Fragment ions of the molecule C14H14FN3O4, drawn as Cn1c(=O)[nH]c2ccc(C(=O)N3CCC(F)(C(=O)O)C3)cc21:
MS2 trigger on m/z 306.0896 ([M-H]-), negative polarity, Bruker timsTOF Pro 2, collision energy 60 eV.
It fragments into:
tall [> 30 %] at m/z 146.048 [C8H6N2O-],132.033 [C7H4N2O-].
medium [5–30 %] at m/z 202.063,147.056 [C8H7N2O-].
short [≤ 5 %] at m/z 190.060,147.060.
CCS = 170.5
